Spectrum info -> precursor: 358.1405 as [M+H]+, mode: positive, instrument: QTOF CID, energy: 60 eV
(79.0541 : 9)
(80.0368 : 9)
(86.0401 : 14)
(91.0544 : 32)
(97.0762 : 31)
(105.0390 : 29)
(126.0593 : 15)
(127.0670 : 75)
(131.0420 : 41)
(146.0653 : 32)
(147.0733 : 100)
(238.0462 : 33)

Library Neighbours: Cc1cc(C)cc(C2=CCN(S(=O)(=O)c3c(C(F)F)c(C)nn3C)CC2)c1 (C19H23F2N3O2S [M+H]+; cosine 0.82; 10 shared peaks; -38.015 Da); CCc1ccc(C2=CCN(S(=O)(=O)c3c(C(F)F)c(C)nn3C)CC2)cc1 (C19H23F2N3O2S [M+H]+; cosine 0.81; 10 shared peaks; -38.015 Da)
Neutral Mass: 357.1323
Candidate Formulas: C15H20FN3O6 (-1.1 ppm), C16H21F2N3O2S (+2.7 ppm), C13H20ClF4N5 (-3.1 ppm), C18H19F4NO2 (-5.5 ppm), C14H29FNO2PS2 (-8.2 ppm); 72 CHNOPSFCl formulas within 10 ppm
Formula: C16H21F2N3O2S
Precursor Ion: C16H22F2N3O2S+
Fragments: 147.0733 C6H9F2N2+; 131.0420 C5H5F2N2+; 127.0670 C6H8FN2+
Name: 4-{[4-(difluoromethyl)-1,3-dimethyl-1H-pyrazol-5-yl]sulfonyl}-4-azatricyclo[5.2.2.0,2,6]undec-8-ene
Smiles: Cc1nn(C)c(S(=O)(=O)N2CC3C4C=CC(CC4)C3C2)c1C(F)F
